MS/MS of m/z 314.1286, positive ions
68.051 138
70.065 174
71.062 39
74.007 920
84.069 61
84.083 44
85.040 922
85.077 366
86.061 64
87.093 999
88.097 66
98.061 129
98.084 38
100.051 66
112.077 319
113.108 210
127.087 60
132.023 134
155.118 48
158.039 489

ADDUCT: [M+H]+
NEUTRAL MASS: 313.1209
CANDIDATE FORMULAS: C12H19N5O3S (+1.5 ppm), C9H20FN5O4S (-2.2 ppm), C8H18F2N7O2P (-4.6 ppm), C9H23N5O3S2 (-9.3 ppm); 37 CHNOPSFCl formulas within 10 ppm
FORMULA: C12H19N5O3S
PRECURSOR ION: C12H20N5O3S+
GROUPS: amide; thioether; piperazine
SMILES: CC(=O)N1CCN(C(=O)C(C)Sc2n[nH]c(=O)n2C)CC1
INSTRUMENT: Bruker timsTOF Pro 2
COLLISION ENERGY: 60 eV
CCS: 164.5
